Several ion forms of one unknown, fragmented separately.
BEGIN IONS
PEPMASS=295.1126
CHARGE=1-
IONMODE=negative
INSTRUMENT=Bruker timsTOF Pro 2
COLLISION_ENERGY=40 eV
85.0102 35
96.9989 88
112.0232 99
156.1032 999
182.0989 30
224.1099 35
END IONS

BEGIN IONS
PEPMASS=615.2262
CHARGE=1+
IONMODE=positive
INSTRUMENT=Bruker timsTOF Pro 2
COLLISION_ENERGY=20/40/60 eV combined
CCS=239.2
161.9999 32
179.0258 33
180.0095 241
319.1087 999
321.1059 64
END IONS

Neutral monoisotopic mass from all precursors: 296.1199 from 295.1126 as [M-H]-, 296.1185 from 615.2262 as [2M+Na]+.
Question: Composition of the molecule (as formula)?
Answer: C14H20N2O3S
Question: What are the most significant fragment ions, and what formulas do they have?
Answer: from the [2M+Na]+ precursor, 319.1087 C14H20N2NaO3S+, 179.0258 C6H8N2NaOS+
Question: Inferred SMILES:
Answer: CC1CCC(NC(=O)CCc2cscn2)(C(=O)O)CC1
